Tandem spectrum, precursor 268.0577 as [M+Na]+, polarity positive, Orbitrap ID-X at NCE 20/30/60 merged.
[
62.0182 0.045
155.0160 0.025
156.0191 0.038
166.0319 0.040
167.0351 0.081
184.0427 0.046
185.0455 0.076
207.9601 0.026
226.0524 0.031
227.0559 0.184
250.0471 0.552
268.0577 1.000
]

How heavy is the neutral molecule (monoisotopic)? 245.0688. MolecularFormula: C13H11NO4. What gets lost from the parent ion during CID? H2O (water) to 250.0471. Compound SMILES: COc1ccccc1-c1ccc(C(=O)O)c(=O)[nH]1.
